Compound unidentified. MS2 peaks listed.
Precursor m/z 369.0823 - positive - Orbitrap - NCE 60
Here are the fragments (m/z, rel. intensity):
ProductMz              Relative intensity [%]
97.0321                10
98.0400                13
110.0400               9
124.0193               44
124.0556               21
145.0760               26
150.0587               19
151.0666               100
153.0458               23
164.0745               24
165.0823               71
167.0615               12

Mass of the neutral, [M+H]+ basis: 369.0823 - 1.0073 = 368.0750 Da
Formula: C15H14F2N4O3S, -1.2 ppm, RDBE 10 (one of 79 candidates at 5 ppm).
Peak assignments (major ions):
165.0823 C9H10FN2+, loss of C6H5FN2O3S
153.0458 C7H6FN2O+, loss of C8H9FN2O2S
151.0666 C8H8FN2+, loss of C7H7FN2O3S
145.0760 C9H9N2+, loss of C6H6F2N2O3S
124.0556 C7H7FN+, loss of C8H8FN3O3S
124.0193 C6H3FNO+, loss of C9H12FN3O2S
98.0400 C5H5FN+, loss of C10H10FN3O3S
Formula C15H14F2N4O3S - structure CN1c2ccc(F)cc2N(CCNC(=O)c2ccncc2F)S1(=O)=O.
